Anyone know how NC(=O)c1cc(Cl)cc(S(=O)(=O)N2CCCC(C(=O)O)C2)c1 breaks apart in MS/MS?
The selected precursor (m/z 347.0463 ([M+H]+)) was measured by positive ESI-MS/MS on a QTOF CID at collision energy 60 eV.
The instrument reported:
HIGH:
99.0001; 136.9792 [C7H2ClO+]; 126.0112 [C6H5ClN+]
MID:
108.9843 [C6H2Cl+]; 90.0346 [C6H4N+]; 154.0064 [C7H5ClNO+]; 126.9959; 111.0011; 82.0662 [C5H8N+]
LOW:
72.9851
